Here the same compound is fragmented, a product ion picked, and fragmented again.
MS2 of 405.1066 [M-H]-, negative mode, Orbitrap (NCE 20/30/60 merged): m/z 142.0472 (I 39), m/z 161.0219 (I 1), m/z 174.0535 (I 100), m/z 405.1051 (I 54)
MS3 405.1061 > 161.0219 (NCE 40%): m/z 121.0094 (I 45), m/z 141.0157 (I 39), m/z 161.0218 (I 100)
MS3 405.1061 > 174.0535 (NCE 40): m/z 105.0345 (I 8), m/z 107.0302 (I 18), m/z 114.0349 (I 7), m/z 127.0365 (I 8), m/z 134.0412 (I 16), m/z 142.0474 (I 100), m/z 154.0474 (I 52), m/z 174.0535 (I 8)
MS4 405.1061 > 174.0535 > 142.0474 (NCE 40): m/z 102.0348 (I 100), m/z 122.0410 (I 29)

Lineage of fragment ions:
C20H16F3N2O4- -(C12H9NO4)-> C8H7F3N- -(CHF)-> C7H6F2N-
FORMULA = C20H17F3N2O4
NAME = Tasquinimod
SMILES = COc1cccc2c1c(O)c(C(=O)N(C)c1ccc(C(F)(F)F)cc1)c(=O)n2C
